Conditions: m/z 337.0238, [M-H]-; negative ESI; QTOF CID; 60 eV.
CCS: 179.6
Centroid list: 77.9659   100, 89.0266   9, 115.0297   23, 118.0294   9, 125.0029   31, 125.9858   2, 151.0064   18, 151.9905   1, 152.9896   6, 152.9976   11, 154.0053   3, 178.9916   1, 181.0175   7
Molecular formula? C12H13ClF2N2O3S
Which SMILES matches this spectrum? NS(=O)(=O)c1ccc(C(=O)N2CC(CC(F)F)C2)cc1Cl
